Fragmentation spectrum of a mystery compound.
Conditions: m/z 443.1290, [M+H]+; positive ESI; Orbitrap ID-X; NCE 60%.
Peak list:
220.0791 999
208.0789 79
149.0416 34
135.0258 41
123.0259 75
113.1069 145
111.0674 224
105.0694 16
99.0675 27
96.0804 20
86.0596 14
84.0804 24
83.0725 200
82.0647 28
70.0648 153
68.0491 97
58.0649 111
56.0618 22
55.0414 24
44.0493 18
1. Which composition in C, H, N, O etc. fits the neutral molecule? C22H23ClN4O2S
2. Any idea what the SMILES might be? O=C(CSc1ccccc1)N1CCCN(Cc2nc(-c3ccc(Cl)cc3)no2)CC1
3. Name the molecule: 1-(4-{[3-(4-CHLOROPHENYL)-1,2,4-OXADIAZOL-5-YL]METHYL}-1,4-DIAZEPAN-1-YL)-2-(PHENYLSULFANYL)ETHAN-1-ONE
